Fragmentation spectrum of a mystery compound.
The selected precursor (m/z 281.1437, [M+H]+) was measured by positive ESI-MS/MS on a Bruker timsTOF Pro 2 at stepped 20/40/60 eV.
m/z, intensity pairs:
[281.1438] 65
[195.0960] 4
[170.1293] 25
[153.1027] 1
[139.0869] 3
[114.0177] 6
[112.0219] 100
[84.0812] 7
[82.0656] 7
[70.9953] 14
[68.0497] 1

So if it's [M+H]+, the molecule itself is 281.1437 - 1.0073 = 280.1364 Da.
For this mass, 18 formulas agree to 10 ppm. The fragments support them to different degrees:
C10H21FN4O2S -1.8 ppm, 97%
C13H20N4OS +2.3 ppm, 97%
C11H25N2O2PS -3.6 ppm, 79%
Rather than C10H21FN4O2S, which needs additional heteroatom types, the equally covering C13H20N4OS is selected (+2.3 ppm, RDBE 6).
Working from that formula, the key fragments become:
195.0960 C10H15N2S+, loss of C3H6N2O
170.1293 C8H16N3O+, loss of C5H5NS
139.0869 C7H11N2O+, loss of C6H10N2S
112.0219 C5H6NS+, loss of C8H15N3O
84.0812 C5H10N+, loss of C8H11N3OS; tetrahydropyridinium (piperidine type)
82.0656 C5H8N+, loss of C8H13N3OS
Product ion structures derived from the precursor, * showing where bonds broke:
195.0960 *C1CCN(Cc2cnc(C)s2)CC1
170.1293 *N1CCC(N2CCNC2=O)CC1
112.0219 *Cc1cnc(C)s1
84.0812 *C1CCN(*)CC1
Answer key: 1-{1-[(2-methyl-1,3-thiazol-5-yl)methyl]piperidin-4-yl}imidazolidin-2-one (C13H20N4OS); SMILES Cc1ncc(CN2CCC(N3CCNC3=O)CC2)s1
